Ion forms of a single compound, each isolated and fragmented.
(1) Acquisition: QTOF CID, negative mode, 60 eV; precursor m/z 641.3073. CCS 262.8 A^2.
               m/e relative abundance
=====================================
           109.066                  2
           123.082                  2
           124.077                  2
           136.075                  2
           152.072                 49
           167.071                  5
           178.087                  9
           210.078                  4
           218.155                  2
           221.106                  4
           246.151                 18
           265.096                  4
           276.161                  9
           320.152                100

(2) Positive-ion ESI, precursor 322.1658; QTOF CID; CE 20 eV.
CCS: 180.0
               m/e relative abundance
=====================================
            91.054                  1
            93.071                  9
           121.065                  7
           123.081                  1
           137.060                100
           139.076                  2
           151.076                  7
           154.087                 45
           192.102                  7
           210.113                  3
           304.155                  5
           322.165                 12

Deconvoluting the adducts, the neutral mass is 321.1573 from 641.3073 as [2M-H]-, 321.1585 from 322.1658 as [M+H]+.
{"formula": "C17H23NO5", "fragments": "from the [M+H]+ precursor, 192.102 C11H14NO2+; 154.087 C8H12NO2+; 137.060 C8H9O2+; 121.065 C8H9O+; 93.071 C7H9+", "name": "8-[2-(propan-2-yl)furan-3-amido]-5-oxaspiro[3.5]nonane-2-carboxylic acid", "smiles": "CC(C)c1occc1C(=O)NC1CCOC2(C1)CC(C(=O)O)C2"}
